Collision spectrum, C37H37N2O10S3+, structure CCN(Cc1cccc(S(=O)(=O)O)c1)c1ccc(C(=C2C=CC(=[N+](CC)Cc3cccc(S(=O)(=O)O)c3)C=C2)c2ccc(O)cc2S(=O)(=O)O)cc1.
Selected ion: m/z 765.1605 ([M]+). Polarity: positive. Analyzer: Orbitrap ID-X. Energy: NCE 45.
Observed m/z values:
134.0606 2
136.0759 13
171.0114 100
208.0762 5
224.0710 4
224.1075 5
239.0946 2
252.1024 15
288.0332 18
292.1010 2
300.1389 34
302.0487 2
304.0642 8
306.0800 53
328.1573 12
343.1807 11
474.0664 7
513.1827 2
514.1927 2
595.1547 2
